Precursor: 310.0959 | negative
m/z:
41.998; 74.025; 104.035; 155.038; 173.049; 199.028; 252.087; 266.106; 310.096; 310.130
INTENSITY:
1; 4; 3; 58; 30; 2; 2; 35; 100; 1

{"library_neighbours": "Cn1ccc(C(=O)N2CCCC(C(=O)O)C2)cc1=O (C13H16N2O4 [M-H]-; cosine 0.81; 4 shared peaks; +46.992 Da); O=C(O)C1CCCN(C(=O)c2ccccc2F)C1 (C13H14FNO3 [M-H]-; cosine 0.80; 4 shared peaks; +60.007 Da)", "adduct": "[M-H]-", "neutral_mass": "311.1037", "candidate_formulas": "C14H18ClN3O3 (-1.6 ppm), C8H19ClN7O2P (+1.7 ppm), C8H18F4N3O3P (+3.2 ppm), C15H13N5O3 (+4.3 ppm), C13H15F2N5S (+5.0 ppm); 21 CHNOPSFCl formulas within 5 ppm", "formula": "C14H18ClN3O3", "fragments": "266.106 C13H17ClN3O-; 155.038 C7H8ClN2-", "neutral_losses": "CO2 (carbon dioxide) to 266.106", "name": "1-[5-chloro-2-(propan-2-yl)pyrimidine-4-carbonyl]-3-methylpyrrolidine-3-carboxylic acid", "smiles": "C(=O)(O)C1(C)CCN(C(=O)c2nc(C(C)C)ncc2Cl)C1", "instrument": "Orbitrap ID-X, MSn scans merged into one pseudo-MS2", "collision_energy": "NCE 20/30/40/60 merged"}
